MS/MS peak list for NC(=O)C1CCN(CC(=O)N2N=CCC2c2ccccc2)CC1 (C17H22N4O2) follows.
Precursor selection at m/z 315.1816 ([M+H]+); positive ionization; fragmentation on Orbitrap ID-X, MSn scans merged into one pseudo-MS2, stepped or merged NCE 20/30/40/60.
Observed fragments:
# +++ over 30%
96.081 [C6H10N+] 124.076 [C7H10NO+] 141.102 [C7H13N2O+] 298.155 [C17H20N3O2+] 315.181 [C17H23N4O2+]
# ++ 5 to 30%
44.013 [CH2NO+] 69.070 [C5H9+] 91.054 [C7H7+] 95.073 [C6H9N+] 98.060 [C5H8NO+] 112.076 [C6H10NO+] 159.092 [C10H11N2+]
# + up to 5%
42.034 [C2H4N+] 55.054 [C4H7+] 67.054 [C5H7+] 68.049 [C4H6N+] 84.081 [C5H10N+] 94.065 [C6H8N+] 106.065 [C7H8N+] 270.160 [C16H20N3O+]
